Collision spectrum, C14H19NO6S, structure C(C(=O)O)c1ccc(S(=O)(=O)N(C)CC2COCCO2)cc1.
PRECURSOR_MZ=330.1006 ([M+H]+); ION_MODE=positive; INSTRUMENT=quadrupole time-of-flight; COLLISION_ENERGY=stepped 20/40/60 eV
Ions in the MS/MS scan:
77.0387: 28%
79.0543: 41%
89.0387: 29%
101.0599: 6%
107.0495: 13%
117.0337: 6%
135.0445: 54%
163.0506: 26%
199.0066: 50%
201.0023: 3%
242.0487: 100%
244.0467: 8%
256.0643: 3%
268.0639: 4%
330.1006: 29%
CCS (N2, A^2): 170.3
